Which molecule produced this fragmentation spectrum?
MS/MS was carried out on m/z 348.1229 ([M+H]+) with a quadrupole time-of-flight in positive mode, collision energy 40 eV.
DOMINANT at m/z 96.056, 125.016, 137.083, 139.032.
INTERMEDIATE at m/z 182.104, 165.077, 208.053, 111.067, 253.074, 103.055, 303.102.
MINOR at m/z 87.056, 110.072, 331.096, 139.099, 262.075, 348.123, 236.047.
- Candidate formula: C16H18ClN5O2
- Structure, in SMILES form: Cc1nnc2n1CC(C(N)=O)N(C(=O)CCc1ccc(Cl)cc1)C2
